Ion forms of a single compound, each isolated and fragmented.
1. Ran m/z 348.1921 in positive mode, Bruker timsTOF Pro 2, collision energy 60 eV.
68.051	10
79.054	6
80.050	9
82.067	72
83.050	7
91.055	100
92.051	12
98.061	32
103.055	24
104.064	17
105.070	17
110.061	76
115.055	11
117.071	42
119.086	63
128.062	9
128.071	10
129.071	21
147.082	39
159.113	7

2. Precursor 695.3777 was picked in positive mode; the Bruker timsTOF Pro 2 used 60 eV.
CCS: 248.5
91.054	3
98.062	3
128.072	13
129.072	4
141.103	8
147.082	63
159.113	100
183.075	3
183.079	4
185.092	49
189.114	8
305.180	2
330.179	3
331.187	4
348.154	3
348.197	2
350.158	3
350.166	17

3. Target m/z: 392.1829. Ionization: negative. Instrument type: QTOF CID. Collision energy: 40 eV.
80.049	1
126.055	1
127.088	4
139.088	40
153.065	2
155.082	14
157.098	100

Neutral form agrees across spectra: 347.1848 from 348.1921 as [M+H]+, 347.1852 from 695.3777 as [2M+H]+, 347.1847 from 392.1829 as [M+HCOO]-.
Question: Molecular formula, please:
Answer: C18H25N3O4
Question: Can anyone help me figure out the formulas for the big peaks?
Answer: from the [M+HCOO]- precursor, 157.098 C7H13N2O2-, 155.082 C7H11N2O2-, 139.088 C7H11N2O-, 127.088 C6H11N2O-
Question: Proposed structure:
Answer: c12ccc(CNC(=O)N3CC(O)C(CC(=O)NC)C3)cc1CCOC2
